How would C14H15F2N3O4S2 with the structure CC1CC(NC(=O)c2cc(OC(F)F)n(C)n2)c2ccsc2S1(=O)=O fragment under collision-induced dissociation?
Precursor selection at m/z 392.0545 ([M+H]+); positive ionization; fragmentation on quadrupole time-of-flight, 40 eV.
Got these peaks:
strong (>30%): 175.032
medium (5-30%): 125.035 135.027 136.035 137.042 156.978
weak (<5%): 139.975 192.058
Ion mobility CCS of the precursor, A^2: 181.6
